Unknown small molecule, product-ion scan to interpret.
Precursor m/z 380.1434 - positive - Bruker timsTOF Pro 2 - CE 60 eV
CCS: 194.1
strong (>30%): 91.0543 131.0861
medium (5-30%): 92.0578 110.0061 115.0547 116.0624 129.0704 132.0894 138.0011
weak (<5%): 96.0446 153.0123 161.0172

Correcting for [M+H]+, the parent compound comes out at 380.1434 - 1.0073 = 379.1361 Da.
Formula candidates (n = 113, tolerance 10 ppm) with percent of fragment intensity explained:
C18H22FN3O3S -1.2 ppm, 98%
C21H21N3O2S +1.8 ppm, 98%
C11H19F2N9O2S +2.8 ppm, 98%
Fragment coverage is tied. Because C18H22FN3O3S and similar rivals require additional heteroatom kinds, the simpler C21H21N3O2S is chosen (+1.8 ppm; RDBE 13).
Explained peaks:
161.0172 C8H5N2S+, loss of C13H17NO2
153.0123 C6H5N2OS+, loss of C15H17NO
138.0011 C6H4NOS+, loss of C15H18N2O
131.0861 C10H11+, loss of C11H11N3O2S
129.0704 C10H9+, loss of C11H13N3O2S
116.0624 C9H8+, loss of C12H14N3O2S
115.0547 C9H7+, loss of C12H15N3O2S
110.0061 C5H4NS+, loss of C16H18N2O2
91.0543 C7H7+, loss of C14H15N3O2S; benzyl/tropylium
Fragment-to-structure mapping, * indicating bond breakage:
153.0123 *NC(=O)c1cccnc1S*
138.0011 *Sc1ncccc1C(*)=O
131.0861 *C1CCCc2ccccc21
129.0704 *C1CCCc2ccccc21
Result: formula C21H21N3O2S, SMILES Cc1cc(CSc2ncccc2C(=O)NC2CCCc3ccccc32)no1
